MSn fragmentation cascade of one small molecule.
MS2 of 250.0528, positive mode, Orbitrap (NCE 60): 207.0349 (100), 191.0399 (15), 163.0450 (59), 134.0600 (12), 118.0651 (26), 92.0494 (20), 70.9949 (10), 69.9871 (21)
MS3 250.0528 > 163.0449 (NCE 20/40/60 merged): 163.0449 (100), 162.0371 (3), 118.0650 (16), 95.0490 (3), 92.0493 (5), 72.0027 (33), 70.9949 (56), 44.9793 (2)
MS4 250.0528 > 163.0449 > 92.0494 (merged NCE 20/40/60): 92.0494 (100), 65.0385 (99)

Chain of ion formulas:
C12H12NO3S+ -(C3H3O3)-> C9H9NS+
1. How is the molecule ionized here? [M+H]+
2. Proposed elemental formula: C12H11NO3S
3. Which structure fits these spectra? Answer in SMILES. COc1ccc(-c2nc(C)c(C(=O)O)s2)cc1
